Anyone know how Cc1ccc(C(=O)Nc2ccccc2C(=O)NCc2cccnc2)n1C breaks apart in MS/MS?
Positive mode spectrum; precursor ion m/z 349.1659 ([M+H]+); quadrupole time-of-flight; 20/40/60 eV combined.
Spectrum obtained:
92.0499(4)
94.0655(7)
109.0765(4)
122.0605(100)
146.0241(7)
241.0977(15)
254.0930(10)
